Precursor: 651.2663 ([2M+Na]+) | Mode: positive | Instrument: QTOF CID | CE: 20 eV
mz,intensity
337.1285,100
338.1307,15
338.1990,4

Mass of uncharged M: 314.1379
Molecular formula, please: C16H18N4O3
